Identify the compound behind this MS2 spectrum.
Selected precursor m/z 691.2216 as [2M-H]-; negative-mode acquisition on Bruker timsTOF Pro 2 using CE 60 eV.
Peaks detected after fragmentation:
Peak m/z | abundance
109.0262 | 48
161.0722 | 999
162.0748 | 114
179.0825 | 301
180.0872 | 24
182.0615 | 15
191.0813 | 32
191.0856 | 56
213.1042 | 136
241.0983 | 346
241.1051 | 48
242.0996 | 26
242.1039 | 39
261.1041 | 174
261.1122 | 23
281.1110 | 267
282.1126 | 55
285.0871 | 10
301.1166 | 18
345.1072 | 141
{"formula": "C15H17F3N2O4", "smiles": "CC(C)c1cc(C(=O)N2CC(C(=O)O)C(C(F)(F)F)C2)cc(O)n1"}
